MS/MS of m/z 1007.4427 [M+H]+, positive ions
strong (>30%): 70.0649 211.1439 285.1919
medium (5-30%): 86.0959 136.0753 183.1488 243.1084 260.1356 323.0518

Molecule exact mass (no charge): 1006.4365
Formula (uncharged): C43H66N12O12S2
Loss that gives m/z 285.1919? C30H42N8O9S2
Telltale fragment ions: 136.0753 = tyrosine immonium; 86.0959 = leucine/isoleucine immonium; 70.0649 = pyrrolinium (proline/pyrrolidine immonium)
Calculate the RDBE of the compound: 17
NPClassifier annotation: Amino acids and Peptides > Oligopeptides
Give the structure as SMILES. CCC(C)C1NC(=O)C(Cc2ccc(O)cc2)NC(=O)C(N)CSSCC(C(=O)N2CCCC2C(=O)NC(CC(C)C)C(=O)NCC(N)=O)NC(=O)C(CC(N)=O)NC(=O)C(CCC(N)=O)NC1=O
Structure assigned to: oxystin
It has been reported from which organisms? Oxystelma esculentum
Instrument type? Orbitrap ID-X
Which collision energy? NCE 30
